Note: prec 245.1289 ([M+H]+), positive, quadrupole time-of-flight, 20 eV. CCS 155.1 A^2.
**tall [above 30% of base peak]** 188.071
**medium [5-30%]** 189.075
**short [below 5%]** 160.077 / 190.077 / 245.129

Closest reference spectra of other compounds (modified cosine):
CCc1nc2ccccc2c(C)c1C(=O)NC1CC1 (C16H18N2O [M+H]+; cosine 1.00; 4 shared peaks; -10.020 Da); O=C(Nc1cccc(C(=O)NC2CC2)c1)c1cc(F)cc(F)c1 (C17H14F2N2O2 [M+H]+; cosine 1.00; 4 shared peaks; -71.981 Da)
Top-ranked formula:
C14H16N2O2
Peak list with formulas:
188.071 C11H10NO2+; 160.077 C10H10NO+
Rings/DBs:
8
Enter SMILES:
COc1ccc2nc(O)c(CNC3CC3)cc2c1
